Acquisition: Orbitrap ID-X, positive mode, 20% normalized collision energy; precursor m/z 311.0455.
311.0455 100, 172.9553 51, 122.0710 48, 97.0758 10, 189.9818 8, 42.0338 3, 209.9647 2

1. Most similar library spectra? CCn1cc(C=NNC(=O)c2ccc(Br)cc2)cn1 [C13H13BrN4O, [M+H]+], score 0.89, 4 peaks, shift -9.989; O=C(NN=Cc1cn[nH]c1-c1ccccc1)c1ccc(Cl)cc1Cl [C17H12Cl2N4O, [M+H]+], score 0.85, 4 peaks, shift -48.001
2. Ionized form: [M+H]+
3. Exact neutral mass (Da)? 310.0388
4. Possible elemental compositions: C12H6N8OS (-1.0 ppm), C13H12Cl2N4O (-1.9 ppm), C11H16ClO6P (+3.0 ppm), C16H10ClF3O (+3.2 ppm); 44 CHNOPSFCl formulas within 5 ppm
5. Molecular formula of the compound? C13H12Cl2N4O
6. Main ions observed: 189.9818 C7H6Cl2NO+; 172.9553 C7H3Cl2O+; 122.0710 C6H8N3+; 97.0758 C5H9N2+
7. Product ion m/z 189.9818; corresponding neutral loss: C6H7N3
8. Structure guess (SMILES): Cc1nn(C)cc1C=NNC(=O)c1cc(Cl)ccc1Cl
